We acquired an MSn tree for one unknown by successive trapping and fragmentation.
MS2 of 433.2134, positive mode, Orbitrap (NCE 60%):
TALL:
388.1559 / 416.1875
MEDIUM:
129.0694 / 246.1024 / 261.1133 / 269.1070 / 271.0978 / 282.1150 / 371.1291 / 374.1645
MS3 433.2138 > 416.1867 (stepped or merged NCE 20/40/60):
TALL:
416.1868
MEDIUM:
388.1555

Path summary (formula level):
C27H25N6+ -(H3N)-> C27H22N5+
1. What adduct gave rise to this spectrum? [M+H]+
2. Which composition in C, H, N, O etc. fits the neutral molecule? C27H24N6
3. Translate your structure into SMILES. Nc1ncccc1-c1nc2ccc(-c3ccccc3)nc2n1-c1ccc(C2(N)CCC2)cc1
4. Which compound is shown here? miransertib
